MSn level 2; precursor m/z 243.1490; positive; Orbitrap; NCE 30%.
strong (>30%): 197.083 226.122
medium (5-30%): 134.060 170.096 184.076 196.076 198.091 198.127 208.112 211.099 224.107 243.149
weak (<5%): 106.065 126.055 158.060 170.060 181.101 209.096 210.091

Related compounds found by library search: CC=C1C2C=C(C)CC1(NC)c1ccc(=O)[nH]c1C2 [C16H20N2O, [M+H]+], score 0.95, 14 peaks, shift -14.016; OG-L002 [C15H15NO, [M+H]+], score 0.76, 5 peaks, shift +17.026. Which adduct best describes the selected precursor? [M+H]+. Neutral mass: 242.1419. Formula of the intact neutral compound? C15H18N2O. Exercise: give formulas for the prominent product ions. 226.122 C15H16NO+; 211.099 C14H13NO+; 198.091 C13H12NO+; 197.083 C13H11NO+; 184.076 C12H10NO+. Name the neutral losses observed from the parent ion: H3N (ammonia) to 226.122. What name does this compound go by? Huperzine A. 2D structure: CC=C1C2C=C(C)CC1(N)c1ccc(=O)[nH]c1C2.
